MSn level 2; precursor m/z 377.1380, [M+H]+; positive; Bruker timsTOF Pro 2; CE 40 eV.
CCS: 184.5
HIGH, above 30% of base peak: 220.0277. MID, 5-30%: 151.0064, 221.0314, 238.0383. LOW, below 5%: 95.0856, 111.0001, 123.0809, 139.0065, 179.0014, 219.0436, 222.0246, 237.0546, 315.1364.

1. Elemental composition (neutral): C18H21ClN4O3
2. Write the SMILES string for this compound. Cc1nc(C(=O)N2CCCCC2CCC(=O)O)nn1-c1ccccc1Cl
